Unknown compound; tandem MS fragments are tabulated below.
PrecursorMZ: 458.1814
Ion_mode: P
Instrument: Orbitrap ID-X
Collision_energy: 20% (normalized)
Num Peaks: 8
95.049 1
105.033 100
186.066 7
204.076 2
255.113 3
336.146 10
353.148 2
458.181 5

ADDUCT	[M+H]+
FORMULA	C25H23N5O4
SMILES	COc1cc(NC(=O)c2nn(-c3ccccc3)nc2C)c(OC)cc1NC(=O)c1ccccc1
